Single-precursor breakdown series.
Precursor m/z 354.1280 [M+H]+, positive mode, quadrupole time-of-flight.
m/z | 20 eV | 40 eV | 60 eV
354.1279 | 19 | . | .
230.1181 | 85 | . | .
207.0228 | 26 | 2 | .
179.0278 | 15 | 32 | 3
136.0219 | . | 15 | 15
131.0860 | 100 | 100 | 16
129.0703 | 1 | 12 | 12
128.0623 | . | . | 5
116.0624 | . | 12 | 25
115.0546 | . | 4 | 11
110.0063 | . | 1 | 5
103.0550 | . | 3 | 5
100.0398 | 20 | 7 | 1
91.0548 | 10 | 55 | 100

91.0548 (C7H7+) becomes the base peak at high energy, while 131.0860 (C10H11+) holds that role at low energy.
Which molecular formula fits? C19H19N3O2S
Candidate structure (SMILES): O=C(CCc1nc(-c2cccs2)no1)N1CCC1Cc1ccccc1
Can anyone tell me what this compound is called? 1-(2-benzylazetidin-1-yl)-3-[3-(thiophen-2-yl)-1,2,4-oxadiazol-5-yl]propan-1-one
